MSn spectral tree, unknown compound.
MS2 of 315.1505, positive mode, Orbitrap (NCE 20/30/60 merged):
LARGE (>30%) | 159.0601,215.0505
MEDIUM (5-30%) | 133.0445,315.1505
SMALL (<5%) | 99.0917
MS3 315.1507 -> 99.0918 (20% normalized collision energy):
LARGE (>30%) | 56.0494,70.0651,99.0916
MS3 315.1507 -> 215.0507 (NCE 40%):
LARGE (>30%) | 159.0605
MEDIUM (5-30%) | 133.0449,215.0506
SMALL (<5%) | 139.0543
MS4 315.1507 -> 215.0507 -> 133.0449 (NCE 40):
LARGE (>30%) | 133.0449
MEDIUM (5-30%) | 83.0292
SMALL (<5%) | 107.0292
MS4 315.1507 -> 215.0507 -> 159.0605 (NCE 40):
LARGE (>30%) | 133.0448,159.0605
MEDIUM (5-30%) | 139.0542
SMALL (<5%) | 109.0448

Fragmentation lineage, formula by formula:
C18H20FN2O2+ -(C13H9FO2)-> C5H11N2+
C18H20FN2O2+ -(C5H12N2)-> C13H8FO2+ -(C2O2)-> C11H8F+
{"adduct": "[M+H]+", "formula": "C18H19FN2O2", "smiles": "O=C(c1ccc(Oc2ccc(F)cc2)cc1)N1CCCNCC1"}
